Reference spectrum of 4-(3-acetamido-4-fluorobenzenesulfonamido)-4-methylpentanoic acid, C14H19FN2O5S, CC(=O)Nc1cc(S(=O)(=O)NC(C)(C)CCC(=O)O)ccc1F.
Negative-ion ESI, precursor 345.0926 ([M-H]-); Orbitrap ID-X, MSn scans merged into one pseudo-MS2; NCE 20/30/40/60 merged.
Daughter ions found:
- S, above 30% of base peak: 79.9812 [H2NO2S-] / 147.0564 / 189.0140 [C6H6FN2O2S-] / 211.0182 [C8H7N2O3S-] / 231.0243 [C8H8FN2O3S-] / 281.0964 [C13H17N2O3S-]
- M, 5-30%: 61.9705 [NOS-] / 63.9624 [O2S-] / 77.9655 [NO2S-] / 78.9733 [HNO2S-] / 91.0190 / 104.0381 / 125.0521 / 131.0377 [C8H5NO-] / 132.0330 / 132.0455 [C8H6NO-] / 194.9995 [C8H5NO3S-] / 325.0861 [C14H17N2O5S-] / 345.0925 [C14H18FN2O5S-]
- W, below 5%: 65.0032
